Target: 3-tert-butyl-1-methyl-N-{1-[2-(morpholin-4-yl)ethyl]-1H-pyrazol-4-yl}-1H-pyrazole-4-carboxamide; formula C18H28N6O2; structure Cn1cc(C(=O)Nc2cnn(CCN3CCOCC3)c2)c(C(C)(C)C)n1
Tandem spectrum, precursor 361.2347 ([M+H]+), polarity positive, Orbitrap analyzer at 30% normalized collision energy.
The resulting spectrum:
114.0910 999 <C6H12NO+>; 204.0631 217; 361.2345 143 <C18H29N6O2+>
